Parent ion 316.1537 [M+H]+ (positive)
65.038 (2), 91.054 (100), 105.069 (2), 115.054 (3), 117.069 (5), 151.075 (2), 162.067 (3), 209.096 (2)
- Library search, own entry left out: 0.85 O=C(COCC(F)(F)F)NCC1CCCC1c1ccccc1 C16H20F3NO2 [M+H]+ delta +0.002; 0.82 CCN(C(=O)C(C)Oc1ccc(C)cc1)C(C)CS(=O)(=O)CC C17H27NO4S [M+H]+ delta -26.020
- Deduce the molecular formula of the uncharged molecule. C18H21NO4
- How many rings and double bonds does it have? 9
- Connectivity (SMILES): COc1ccc(CCNC(=O)OCc2ccccc2)cc1OC
- Which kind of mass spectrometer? Orbitrap ID-X
- Collision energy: NCE 60
